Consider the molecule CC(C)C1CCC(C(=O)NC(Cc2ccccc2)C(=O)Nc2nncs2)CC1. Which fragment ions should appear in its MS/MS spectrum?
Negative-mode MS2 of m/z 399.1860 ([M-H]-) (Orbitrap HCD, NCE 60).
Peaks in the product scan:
big peaks at m/z 57.9749	99.9965	41.0139	66.0089	188.0813.
mid-size peaks at m/z 97.0271	72.9858	171.0547	298.1791	91.0545	96.0200.
